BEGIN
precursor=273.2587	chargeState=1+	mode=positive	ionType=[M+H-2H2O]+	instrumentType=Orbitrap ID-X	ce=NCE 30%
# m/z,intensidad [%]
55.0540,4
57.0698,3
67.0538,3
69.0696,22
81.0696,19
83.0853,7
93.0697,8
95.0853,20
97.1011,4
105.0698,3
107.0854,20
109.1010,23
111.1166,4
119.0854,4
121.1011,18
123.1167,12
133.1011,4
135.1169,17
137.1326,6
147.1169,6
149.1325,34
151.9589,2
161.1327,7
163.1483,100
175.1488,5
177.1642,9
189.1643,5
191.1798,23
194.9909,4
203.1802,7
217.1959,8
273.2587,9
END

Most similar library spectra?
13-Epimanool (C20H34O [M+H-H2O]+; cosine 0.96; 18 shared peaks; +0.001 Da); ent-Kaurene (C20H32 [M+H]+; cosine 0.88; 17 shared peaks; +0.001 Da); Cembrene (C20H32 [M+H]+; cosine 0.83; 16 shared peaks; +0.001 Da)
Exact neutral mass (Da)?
308.2715
Predicted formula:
C20H36O2
Structural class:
Lipids and lipid-like molecules > Prenol lipids > Diterpenoids
Which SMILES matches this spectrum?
C=CC(C)(O)CCC1C(C)(O)CCC2C(C)(C)CCCC21C
Chemical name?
Sclareol
Organism(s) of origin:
Salvia sclarea, Cistus creticus, Jungermannia infusca, Vitex agnus-castus and others
